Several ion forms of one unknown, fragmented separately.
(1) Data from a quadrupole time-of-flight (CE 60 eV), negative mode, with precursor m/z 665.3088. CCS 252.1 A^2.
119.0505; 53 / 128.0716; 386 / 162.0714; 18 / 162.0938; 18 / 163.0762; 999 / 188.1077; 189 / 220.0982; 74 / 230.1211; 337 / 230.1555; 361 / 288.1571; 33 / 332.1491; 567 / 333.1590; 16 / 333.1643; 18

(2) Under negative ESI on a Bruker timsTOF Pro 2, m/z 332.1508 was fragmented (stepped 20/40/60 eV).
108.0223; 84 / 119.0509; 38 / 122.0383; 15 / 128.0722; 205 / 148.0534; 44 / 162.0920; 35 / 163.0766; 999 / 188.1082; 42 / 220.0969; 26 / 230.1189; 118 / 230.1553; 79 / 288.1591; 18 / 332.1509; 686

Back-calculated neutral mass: 333.1580 from 665.3088 as [2M-H]-, 333.1581 from 332.1508 as [M-H]-.
Q: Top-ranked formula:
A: C18H23NO5
Q: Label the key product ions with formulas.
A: from the [M-H]- precursor, 230.1553 C15H20NO-, 230.1189 C14H16NO2-, 163.0766 C10H11O2-, 128.0722 C6H10NO2-, 108.0223 C6H4O2-
Q: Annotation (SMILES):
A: CC1(C)Cc2cccc(OCC(=O)N3CCCC(C(=O)O)C3)c2O1
